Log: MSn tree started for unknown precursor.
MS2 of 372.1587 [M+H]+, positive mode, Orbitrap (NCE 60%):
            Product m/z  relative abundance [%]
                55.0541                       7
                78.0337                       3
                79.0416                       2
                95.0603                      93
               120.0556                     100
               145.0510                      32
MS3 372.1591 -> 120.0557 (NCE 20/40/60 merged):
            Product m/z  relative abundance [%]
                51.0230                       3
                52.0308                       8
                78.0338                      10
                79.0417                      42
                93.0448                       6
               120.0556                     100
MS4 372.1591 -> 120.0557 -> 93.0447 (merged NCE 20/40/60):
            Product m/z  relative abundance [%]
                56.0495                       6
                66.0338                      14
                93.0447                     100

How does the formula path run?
C19H23ClN5O+ -(C13H17ClN2O)-> C6H6N3+ -(CHN)-> C5H5N2+
Q: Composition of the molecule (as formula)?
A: C19H22ClN5O
Q: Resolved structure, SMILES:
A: N#CNC(=NCCCCCCOc1ccc(Cl)cc1)Nc1ccncc1
